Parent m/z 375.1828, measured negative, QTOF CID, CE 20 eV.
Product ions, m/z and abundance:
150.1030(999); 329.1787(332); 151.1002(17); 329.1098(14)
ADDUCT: [M+HCOO]-
FORMULA: C18H23FN4O
NAME: N-[(1R)-1-(3-fluoro-4-methylphenyl)ethyl]-4-(1H-imidazol-4-yl)piperidine-1-carboxamide
SMILES: c1[nH]cnc1C1CCN(C(=O)NC(C)c2ccc(C)c(F)c2)CC1
